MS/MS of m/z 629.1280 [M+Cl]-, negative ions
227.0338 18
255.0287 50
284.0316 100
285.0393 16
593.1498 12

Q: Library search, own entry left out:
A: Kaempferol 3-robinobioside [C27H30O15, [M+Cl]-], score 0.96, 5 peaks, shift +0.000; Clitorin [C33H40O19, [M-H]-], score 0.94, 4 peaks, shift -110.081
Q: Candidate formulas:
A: C27H30O15 (+0.2 ppm), C41H18N6 (-1.2 ppm), C20H36ClFN4O9S2 (-1.7 ppm), C18H30Cl2F6N6O5 (+4.6 ppm), C19H32Cl2F3N8O4P (-4.6 ppm); 446 CHNOPSFCl formulas within 5 ppm
Q: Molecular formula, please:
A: C27H30O15
Q: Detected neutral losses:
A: ClH (hydrogen chloride) to 593.1498
Q: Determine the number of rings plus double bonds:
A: 13
Q: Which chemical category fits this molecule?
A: Phenylpropanoids and polyketides / Flavonoids
Q: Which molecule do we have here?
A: Kaempferol-3-O-glucosyl(1-2)rhamnoside
Q: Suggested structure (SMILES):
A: CC1OC(Oc2c(-c3ccc(O)cc3)oc3cc(O)cc(O)c3c2=O)C(OC2OC(CO)C(O)C(O)C2O)C(O)C1O
Q: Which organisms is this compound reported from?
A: Ginkgo biloba
Q: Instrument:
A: Orbitrap ID-X
Q: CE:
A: stepped or merged NCE 15/20/60
